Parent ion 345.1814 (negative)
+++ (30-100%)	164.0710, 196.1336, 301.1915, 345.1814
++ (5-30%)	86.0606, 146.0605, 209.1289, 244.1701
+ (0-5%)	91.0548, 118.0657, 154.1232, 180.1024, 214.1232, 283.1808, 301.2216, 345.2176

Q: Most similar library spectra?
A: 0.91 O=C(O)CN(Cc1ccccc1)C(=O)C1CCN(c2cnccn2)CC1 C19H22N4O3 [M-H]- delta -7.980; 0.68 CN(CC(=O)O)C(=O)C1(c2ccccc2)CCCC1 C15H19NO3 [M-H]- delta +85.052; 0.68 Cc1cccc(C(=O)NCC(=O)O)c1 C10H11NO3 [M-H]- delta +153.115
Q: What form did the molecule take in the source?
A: [M-H]-
Q: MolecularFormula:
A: C19H26N2O4
Q: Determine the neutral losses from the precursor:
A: CO2 (carbon dioxide) to 301.1915
Q: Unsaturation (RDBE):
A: 8
Q: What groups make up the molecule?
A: carboxylic acid; amide; benzene ring; piperidine
Q: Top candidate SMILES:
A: CC(C)C(=O)N1CCC(C(=O)N(CC(=O)O)Cc2ccccc2)CC1
Q: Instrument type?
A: Orbitrap ID-X
Q: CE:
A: NCE 20%
